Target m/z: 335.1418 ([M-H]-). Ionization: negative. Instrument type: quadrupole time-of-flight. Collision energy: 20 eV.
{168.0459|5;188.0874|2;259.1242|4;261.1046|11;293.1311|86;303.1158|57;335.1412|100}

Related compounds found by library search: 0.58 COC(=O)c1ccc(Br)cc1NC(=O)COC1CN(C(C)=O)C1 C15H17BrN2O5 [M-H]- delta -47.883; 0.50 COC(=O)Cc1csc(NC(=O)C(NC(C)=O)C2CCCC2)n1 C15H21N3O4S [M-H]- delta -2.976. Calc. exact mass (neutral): 336.1485. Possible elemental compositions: C17H21FN2O4 (+1.6 ppm), C15H26F2N2S2 (-4.4 ppm), C25H20O (-7.0 ppm); 51 CHNOPSFCl formulas within 10 ppm. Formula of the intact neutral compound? C17H21FN2O4. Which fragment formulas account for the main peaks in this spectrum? 303.1158 C16H16FN2O3-; 293.1311 C15H18FN2O3-; 261.1046 C14H14FN2O2-; 259.1242 C15H16FN2O-. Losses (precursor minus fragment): CH4O (methanol) to 303.1158, C2H2O (ketene) to 293.1311. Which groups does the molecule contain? ester, amide, methoxy, benzene ring, piperidine, aryl fluoride. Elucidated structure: COC(=O)c1ccc(F)cc1NC(=O)CC1CCCCN1C(C)=O.
